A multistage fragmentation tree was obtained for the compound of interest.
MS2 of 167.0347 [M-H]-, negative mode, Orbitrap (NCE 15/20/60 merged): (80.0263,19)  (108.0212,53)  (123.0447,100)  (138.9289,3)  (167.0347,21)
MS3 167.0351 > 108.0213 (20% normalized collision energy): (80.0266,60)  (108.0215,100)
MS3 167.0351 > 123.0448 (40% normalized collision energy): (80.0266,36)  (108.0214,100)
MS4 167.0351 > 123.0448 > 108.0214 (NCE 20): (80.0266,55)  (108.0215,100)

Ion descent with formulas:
C8H7O4- -(C2H3O2)-> C6H4O2-
C8H7O4- -(CO2)-> C7H7O2- -(CH3)-> C6H4O2-
formula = C8H8O4
smiles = COc1cccc(O)c1C(=O)O
name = 2-Hydroxy-6-methoxybenzoic acid
